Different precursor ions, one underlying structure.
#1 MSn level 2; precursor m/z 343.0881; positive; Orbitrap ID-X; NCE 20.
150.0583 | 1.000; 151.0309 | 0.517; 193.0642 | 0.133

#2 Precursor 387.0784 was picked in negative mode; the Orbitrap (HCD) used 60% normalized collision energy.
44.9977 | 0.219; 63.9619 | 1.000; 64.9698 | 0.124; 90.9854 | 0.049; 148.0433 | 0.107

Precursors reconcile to 342.0808 from 343.0881 as [M+H]+; 342.0802 from 387.0784 as [M+HCOO]-.
What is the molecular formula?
C15H19ClN2O3S
Assign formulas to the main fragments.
from the [M+HCOO]- precursor, 148.0433 C5H10NO2S-, 90.9854 C2H3O2S-, 64.9698 HO2S-, 63.9619 O2S-
Give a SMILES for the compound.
O=C(NC1CCc2c(Cl)cccc21)N1CCCS(=O)(=O)CC1
